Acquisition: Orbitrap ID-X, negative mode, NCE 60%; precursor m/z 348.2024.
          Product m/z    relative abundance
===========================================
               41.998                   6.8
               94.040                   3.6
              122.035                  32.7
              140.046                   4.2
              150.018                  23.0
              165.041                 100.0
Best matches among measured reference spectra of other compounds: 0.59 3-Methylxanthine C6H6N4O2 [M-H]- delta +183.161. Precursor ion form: [M-H]-. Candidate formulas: C17H30ClF2N3 (+0.1 ppm), C16H31NO7 (-1.1 ppm), C15H29F2N5S (-4.3 ppm), C17H27N5O3 (-4.9 ppm); 11 CHNOPSFCl formulas within 5 ppm. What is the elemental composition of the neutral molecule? C17H27N5O3. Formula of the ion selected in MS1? C17H26N5O3-. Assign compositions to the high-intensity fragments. 165.041 C6H5N4O2-, 150.018 C5H2N4O2-, 41.998 CNO-. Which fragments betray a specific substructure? 41.998 = cyanate. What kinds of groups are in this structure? amide; imidazole; pyrimidine. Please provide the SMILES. CC(C)CN(CC(C)C)C(=O)CCn1c(=O)c2[nH]cnc2n(C)c1=O.
